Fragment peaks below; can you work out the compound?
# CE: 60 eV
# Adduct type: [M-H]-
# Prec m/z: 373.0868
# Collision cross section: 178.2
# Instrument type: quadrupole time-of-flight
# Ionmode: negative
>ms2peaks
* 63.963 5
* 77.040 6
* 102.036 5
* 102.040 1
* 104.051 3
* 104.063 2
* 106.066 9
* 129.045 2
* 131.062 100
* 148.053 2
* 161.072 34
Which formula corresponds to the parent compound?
C18H18N2O5S
Annotation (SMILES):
Cc1cc(C(=O)O)cc(S(=O)(=O)N2CC(=O)N(C)c3ccccc32)c1C
Compound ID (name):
3,4-dimethyl-5-[(4-methyl-3-oxo-1,2,3,4-tetrahydroquinoxalin-1-yl)sulfonyl]benzoic acid
